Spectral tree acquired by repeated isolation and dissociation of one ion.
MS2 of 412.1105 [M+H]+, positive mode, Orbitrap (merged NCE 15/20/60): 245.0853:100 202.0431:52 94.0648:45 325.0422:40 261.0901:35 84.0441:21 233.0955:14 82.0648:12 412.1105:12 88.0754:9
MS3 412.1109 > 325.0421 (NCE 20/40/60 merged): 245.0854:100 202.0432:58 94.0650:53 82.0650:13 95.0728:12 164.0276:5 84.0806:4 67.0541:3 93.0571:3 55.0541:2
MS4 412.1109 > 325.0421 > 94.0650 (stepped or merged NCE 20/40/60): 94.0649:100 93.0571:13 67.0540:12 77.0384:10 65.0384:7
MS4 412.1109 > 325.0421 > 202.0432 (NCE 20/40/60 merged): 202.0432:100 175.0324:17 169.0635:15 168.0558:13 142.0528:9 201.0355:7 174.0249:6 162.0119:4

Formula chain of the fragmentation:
C16H22N5O4S2+ -(C4H9NO)-> C12H13N4O3S2+ -(C6H5N3O3S2)-> C6H8N+
C16H22N5O4S2+ -(C4H9NO)-> C12H13N4O3S2+ -(C2H5NO3S)-> C10H8N3S+
Formula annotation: C16H21N5O4S2. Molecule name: N-(2,1,3-BENZOTHIADIAZOL-4-YL)-1-(MORPHOLINE-4-SULFONYL)PIPERIDINE-4-CARBOXAMIDE. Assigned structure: O=C(Nc1cccc2nsnc12)C1CCN(S(=O)(=O)N2CCOCC2)CC1.
